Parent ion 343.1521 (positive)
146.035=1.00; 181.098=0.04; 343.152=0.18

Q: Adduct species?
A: [M+H]+
Q: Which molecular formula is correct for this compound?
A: C16H18N6O3
Q: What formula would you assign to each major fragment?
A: 181.098 C9H13N2O2+, 146.035 C7H4N3O+
Q: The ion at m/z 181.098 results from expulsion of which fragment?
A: C7H6N4O
Q: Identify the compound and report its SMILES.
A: CCn1cc(OC2COCC2NC(=O)c2cnn3ncccc23)cn1
Q: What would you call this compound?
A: N-[(3S,4S)-4-[(1-ethyl-1H-pyrazol-4-yl)oxy]oxolan-3-yl]pyrazolo[1,5-b]pyridazine-3-carboxamide
Q: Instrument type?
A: Bruker timsTOF Pro 2
Q: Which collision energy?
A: 20 eV
Q: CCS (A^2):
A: 178.7
